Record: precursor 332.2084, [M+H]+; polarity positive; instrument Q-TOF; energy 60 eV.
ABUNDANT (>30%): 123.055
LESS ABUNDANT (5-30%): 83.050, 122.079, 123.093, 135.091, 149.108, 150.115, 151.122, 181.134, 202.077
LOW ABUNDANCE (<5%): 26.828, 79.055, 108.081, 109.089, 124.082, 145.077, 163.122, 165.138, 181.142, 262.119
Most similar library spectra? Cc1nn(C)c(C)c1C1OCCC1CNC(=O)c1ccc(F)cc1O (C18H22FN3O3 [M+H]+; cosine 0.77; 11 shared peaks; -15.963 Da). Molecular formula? C17H25N5O2. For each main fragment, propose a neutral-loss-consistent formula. 181.134 C10H17N2O+, 123.093 C7H11N2+, 123.055 C6H7N2O+. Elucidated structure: C1COC(c2c(C)nn(C)c2C)C1CNC(=O)c1cc(CC)n[nH]1.
